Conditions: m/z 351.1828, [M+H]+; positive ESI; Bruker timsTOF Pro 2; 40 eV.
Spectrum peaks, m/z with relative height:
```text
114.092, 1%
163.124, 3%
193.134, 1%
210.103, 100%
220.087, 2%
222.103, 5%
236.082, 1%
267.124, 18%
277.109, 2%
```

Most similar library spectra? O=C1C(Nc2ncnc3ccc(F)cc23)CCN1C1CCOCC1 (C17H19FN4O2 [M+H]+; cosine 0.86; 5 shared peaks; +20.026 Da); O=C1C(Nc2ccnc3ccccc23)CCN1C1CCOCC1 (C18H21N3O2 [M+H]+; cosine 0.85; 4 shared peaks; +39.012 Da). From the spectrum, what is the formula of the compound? C20H22N4O2. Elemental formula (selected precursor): C20H23N4O2+. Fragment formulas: 267.124 C15H15N4O+; 222.103 C14H12N3+; 210.103 C13H12N3+. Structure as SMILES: CC(C)(C)C(=O)NCC(=O)Nc1cccc(-c2nc3ccccc3[nH]2)c1.
